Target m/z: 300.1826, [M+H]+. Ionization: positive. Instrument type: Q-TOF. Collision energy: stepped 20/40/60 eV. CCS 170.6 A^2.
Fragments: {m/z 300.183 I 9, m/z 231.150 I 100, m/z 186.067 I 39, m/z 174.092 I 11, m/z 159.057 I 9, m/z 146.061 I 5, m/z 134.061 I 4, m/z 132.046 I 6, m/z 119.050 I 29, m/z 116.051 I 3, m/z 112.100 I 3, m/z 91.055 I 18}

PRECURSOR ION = C16H22N5O+
FORMULA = C16H21N5O
RDBE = 9
GROUPS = amide; secondary amine; benzene ring; piperazine
SMILES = C1C(C)NC(C)CN1C(=O)c1ccccc1Cn1cncn1
